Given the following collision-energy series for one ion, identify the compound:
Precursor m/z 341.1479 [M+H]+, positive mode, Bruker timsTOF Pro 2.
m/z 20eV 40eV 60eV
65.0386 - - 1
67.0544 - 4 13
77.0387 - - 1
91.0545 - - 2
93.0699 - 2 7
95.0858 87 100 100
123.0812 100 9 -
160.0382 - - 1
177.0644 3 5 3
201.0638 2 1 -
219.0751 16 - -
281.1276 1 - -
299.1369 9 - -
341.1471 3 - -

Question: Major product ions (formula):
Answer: 219.0751 C9H10F3N2O+; 95.0858 C7H11+; 67.0544 C5H7+
Question: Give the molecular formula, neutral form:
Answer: C17H19F3N2O2
Question: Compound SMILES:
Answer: C1C2CCC(C2)C1C(=O)Nc1cc(C(F)(F)F)ccc1NC(C)=O
